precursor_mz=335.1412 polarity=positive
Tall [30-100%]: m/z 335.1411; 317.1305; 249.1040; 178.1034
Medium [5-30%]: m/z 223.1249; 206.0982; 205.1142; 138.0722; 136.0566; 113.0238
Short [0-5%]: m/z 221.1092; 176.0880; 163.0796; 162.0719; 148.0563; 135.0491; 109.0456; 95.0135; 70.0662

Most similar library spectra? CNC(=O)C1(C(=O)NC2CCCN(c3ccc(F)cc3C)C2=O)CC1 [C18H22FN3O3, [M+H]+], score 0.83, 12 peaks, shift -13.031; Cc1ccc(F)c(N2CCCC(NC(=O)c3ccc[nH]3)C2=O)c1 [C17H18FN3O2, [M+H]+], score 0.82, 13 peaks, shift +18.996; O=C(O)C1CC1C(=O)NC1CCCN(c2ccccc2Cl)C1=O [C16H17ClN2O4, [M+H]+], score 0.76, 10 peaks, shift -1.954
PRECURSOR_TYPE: [M+H]+
Formula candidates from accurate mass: C15H24FO5P (-1.8 ppm), C17H19FN2O4 (+3.1 ppm), C15H27O4PS (-8.5 ppm), C14H19N6O2P (+9.6 ppm); 64 CHNOPSFCl formulas within 10 ppm
What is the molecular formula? C17H19FN2O4
Identify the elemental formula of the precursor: C17H20FN2O4+
Major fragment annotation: 317.1305 C17H18FN2O3+; 249.1040 C13H14FN2O2+; 223.1249 C12H16FN2O+; 178.1034 C11H13FN+; 136.0566 C8H7FN+
What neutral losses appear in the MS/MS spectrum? H2O (water) to 317.1305
Class-specific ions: 109.0456 = fluorobenzyl
RDBE: 9
Functional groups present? carboxylic acid; amide; lactam; benzene ring; aryl fluoride
Translate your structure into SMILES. Cc1ccc(F)c(N2CCCC(NC(=O)C3(C(=O)O)CC3)C2=O)c1
Record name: 1-{[1-(2-fluoro-5-methylphenyl)-2-oxopiperidin-3-yl]carbamoyl}cyclopropane-1-carboxylic acid
Instrument: Bruker timsTOF Pro 2
Collision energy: 20/40/60 eV combined
Collision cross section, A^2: 177.5
